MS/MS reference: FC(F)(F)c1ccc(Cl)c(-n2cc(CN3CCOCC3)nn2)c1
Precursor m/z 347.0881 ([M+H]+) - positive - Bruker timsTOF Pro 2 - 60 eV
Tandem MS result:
Moderate	184.9973, 196.0371, 198.0531, 205.9983, 197.0448, 163.0190, 128.0501, 169.0269, 232.0138, 144.0187, 145.0279, 182.0169, 147.0483, 150.0288, 127.0427, 146.0410
Intense	178.9878, 100.0764, 176.0312, 212.0075
Collision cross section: 179.2
